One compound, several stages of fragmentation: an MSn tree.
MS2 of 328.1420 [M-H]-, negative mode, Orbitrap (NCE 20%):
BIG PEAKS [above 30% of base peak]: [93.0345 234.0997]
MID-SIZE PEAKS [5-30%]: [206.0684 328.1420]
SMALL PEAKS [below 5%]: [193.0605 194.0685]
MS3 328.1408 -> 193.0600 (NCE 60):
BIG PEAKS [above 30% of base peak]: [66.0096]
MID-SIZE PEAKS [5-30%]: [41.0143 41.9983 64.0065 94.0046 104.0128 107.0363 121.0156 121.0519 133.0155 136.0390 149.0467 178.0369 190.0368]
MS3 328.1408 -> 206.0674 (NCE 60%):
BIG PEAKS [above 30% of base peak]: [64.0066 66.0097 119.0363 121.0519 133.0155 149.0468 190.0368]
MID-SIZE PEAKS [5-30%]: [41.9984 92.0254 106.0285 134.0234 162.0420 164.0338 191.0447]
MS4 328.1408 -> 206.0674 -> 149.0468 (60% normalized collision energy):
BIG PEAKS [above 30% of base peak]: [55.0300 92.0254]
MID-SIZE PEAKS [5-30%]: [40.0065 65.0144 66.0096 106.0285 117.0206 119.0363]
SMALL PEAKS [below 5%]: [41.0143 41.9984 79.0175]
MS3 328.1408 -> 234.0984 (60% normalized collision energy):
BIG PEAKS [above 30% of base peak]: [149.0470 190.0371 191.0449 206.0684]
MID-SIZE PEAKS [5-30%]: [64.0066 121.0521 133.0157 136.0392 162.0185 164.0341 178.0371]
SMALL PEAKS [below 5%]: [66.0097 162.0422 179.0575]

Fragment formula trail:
C16H18N5O3- -(C9H11O)-> C7H7N5O2-
C16H18N5O3- -(C8H10O)-> C8H8N5O2- -(C2H3NO)-> C6H5N4O-
C16H18N5O3- -(C6H6O)-> C10H12N5O2-
{"formula": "C16H19N5O3", "smiles": "c12nc(N)n(CCCOc3ccccc3)c1c(=O)n(C)c(=O)n2C"}
